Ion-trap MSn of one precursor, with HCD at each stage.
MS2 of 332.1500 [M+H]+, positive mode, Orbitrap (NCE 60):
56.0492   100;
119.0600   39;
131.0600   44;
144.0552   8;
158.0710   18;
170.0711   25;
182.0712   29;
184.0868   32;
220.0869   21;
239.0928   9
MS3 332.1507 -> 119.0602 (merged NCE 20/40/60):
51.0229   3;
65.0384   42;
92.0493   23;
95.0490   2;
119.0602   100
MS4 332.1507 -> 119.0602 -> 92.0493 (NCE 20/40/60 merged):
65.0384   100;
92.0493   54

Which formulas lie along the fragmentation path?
C19H18N5O+ -(C12H11N3O)-> C7H7N2+ -(CHN)-> C6H6N+
Formula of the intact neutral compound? C19H17N5O
Which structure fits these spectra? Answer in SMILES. Cc1c(N=Cc2nc3ccccc3[nH]2)c(=O)n(-c2ccccc2)n1C
